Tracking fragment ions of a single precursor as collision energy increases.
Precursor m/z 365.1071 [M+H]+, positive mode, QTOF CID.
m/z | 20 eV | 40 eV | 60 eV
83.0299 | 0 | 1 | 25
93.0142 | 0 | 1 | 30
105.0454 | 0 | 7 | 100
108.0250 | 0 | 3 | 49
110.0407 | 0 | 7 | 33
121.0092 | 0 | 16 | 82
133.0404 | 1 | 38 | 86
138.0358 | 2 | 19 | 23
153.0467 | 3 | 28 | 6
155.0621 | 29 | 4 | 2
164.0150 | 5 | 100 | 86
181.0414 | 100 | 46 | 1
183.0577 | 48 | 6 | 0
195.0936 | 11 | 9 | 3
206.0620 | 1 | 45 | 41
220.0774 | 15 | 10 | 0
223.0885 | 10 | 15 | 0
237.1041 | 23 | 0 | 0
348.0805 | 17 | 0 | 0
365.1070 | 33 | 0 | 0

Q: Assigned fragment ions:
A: 348.0805 C18H16ClFNO3+; 220.0774 C12H11FNO2+; 206.0620 C11H9FNO2+; 181.0414 C10H10ClO+; 164.0150 C8H3FNO2+; 155.0621 C9H12Cl+; 153.0467 C9H10Cl+; 138.0358 C7H5FNO+
Q: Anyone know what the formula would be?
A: C18H18ClFN2O3
Q: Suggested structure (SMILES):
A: CC(C)C(Oc1ccc(Cl)cc1)C(=O)Nc1ccc(F)c(C(N)=O)c1
